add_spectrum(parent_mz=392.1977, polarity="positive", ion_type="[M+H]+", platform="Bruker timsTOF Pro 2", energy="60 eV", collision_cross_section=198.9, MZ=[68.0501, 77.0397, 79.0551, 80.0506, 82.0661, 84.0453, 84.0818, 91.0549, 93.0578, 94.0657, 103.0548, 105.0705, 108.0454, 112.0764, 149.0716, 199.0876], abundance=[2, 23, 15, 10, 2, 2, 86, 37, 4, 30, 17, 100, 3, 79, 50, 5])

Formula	C23H25N3O3
Smiles	Cc1nc2ccc(NC(=O)C3CCN(C(=O)CCc4ccccc4)CC3)cc2o1
